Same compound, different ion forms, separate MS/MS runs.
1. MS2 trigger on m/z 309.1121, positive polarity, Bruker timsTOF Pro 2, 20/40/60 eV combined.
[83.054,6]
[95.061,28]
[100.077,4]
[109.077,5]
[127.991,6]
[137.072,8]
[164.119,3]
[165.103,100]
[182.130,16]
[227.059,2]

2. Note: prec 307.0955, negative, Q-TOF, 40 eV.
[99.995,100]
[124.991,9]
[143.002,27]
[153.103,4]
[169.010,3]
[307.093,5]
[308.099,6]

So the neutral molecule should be 308.1048 from 309.1121 as [M+H]+; 308.1028 from 307.0955 as [M-H]-.
{"formula": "C14H17ClN4O2", "fragments": "from the [M+H]+ precursor, 182.130 C9H16N3O+; 127.991 C5H3ClNO+; 109.077 C6H9N2+; 100.077 C5H10NO+; 95.061 C5H7N2+", "smiles": "Cn1cc(C2OCCCC2NC(=O)c2cc(Cl)c[nH]2)cn1"}
